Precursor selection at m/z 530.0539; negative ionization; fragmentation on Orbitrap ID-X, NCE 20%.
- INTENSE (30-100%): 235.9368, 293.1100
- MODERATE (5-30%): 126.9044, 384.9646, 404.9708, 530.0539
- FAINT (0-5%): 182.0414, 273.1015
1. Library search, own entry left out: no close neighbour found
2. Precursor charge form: [M-H]-
3. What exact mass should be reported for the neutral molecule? 531.0631
4. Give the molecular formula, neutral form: C21H21F3IN3O2
5. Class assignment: Benzene and substituted derivatives / Benzoic acids and derivatives
6. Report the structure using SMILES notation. O=C(c1ccc(F)c(F)c1Nc1ccc(I)cc1F)N1CC(O)(C2CCCCN2)C1
7. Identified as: Cobimetinib
